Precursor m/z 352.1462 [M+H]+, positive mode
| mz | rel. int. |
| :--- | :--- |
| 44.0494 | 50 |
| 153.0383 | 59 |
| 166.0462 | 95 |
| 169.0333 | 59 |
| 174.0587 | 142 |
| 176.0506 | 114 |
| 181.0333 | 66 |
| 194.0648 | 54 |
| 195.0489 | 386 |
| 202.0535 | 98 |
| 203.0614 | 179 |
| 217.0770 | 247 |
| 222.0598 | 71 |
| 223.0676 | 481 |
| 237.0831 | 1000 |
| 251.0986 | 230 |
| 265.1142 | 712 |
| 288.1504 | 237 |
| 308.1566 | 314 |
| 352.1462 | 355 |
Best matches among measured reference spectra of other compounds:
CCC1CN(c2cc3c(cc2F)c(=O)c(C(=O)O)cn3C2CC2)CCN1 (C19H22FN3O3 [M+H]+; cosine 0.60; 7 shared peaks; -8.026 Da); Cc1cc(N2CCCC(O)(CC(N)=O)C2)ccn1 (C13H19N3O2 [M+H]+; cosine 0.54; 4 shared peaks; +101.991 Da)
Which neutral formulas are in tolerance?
C13H18FN9S (-0.2 ppm), C17H19F2N3O3 (-1.5 ppm), C14H20F3N3O4 (-4.7 ppm); 34 CHNOPSFCl formulas within 5 ppm
Based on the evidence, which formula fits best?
C17H19F2N3O3
Q: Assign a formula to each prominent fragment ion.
265.1142 C14H15F2N2O+; 237.0831 C12H11F2N2O+; 223.0676 C11H9F2N2O+
What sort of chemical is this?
Organoheterocyclic compounds > Quinolines and derivatives > Quinoline carboxylic acids
Functional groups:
carboxylic acid; secondary amine; aniline nitrogen; benzene ring; pyridine; piperazine; aryl fluoride
2D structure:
CCn1cc(C(=O)O)c(=O)c2cc(F)c(N3CCNC(C)C3)c(F)c21
What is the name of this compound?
lomefloxacin
MS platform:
Orbitrap ID-X, MSn scans merged into one pseudo-MS2
CE:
merged NCE 20/30/40/60
